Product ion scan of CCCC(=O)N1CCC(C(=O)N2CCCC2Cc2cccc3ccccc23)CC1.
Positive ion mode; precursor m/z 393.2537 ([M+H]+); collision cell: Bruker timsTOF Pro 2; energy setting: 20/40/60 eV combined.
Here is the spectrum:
strong (>30%): 393.2557 [C25H33N2O2+] 112.0764 [C6H10NO+]
medium (5-30%): 212.1444 [C15H18N+] 84.0814 [C5H10N+] 323.2131 [C21H27N2O+] 141.0708 [C11H9+]
weak (<5%): 182.1186 [C10H16NO2+] 375.2448 [C25H31N2O+]
